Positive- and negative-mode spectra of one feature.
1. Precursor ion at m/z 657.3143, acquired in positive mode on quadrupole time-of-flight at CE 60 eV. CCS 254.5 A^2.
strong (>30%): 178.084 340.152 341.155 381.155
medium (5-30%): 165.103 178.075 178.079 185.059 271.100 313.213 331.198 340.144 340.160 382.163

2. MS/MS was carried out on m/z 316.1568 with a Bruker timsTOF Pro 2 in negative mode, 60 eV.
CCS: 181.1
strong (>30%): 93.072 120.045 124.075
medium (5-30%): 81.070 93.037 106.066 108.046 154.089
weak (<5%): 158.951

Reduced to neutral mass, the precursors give 317.1625 from 657.3143 as [2M+Na]+; 317.1641 from 316.1568 as [M-H]-.
formula: C18H23NO4
fragments: from the [2M+Na]+ precursor, 340.152 C18H23NNaO4+, 185.059 C12H9O2+, 178.084 C8H13NNaO2+
smiles: Cc1ccccc1C(CC(=O)O)NC(=O)C1CC12CCOCC2
